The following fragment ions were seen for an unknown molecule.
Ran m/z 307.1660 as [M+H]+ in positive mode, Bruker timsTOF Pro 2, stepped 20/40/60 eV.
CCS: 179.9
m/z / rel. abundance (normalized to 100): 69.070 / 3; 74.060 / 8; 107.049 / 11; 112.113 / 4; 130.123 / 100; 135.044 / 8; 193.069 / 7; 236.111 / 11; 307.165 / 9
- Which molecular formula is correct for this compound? C16H22N2O4
- Compound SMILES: CCCC1CN(C(=O)NCc2ccc(C(=O)O)cc2)CCO1
